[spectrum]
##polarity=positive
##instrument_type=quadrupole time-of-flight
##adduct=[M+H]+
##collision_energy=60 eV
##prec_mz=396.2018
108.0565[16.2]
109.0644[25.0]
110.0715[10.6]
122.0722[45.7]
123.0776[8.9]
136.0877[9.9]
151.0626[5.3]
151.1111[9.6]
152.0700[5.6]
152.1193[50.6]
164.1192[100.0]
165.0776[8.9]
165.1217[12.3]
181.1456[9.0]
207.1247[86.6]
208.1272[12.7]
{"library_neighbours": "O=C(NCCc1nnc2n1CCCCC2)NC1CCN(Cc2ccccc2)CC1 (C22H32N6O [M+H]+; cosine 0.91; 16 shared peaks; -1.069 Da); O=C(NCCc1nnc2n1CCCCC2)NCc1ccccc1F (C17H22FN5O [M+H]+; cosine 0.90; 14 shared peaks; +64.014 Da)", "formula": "C19H24F3N5O", "fragments": "207.1247 C10H15N4O+, 165.0776 C7H9N4O+, 151.0626 C6H7N4O+", "smiles": "CC(NC(=O)NCCc1nnc2n1CCCCC2)c1ccc(C(F)(F)F)cc1"}
